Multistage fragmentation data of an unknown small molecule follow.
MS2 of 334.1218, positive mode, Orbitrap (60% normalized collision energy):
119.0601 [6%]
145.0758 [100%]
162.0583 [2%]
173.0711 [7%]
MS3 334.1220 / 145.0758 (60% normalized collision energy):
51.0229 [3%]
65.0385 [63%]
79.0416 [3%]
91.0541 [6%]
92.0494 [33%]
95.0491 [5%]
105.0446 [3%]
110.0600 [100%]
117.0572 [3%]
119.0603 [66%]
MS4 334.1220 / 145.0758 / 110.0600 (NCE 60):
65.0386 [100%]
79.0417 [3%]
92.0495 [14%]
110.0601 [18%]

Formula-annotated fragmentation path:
C16H20N3O3S+, minus C7H11NO3S gives C9H9N2+
{"adduct": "[M+H]+", "formula": "C16H19N3O3S", "smiles": "Cc1cccn2cc(CC(=O)N3CC4CS(=O)(=O)CC4C3)nc12"}
